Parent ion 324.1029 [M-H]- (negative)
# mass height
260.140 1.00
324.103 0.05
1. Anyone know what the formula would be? C14H19N3O4S
2. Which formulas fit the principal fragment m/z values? 260.140 C14H18N3O2-
3. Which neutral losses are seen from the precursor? O2S (sulfur dioxide) to 260.140
4. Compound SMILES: Cc1cc2c(cc1NC(=O)C1CCOC1)N(C)S(=O)(=O)N2C
5. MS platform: Orbitrap ID-X
6. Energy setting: 15% (normalized)
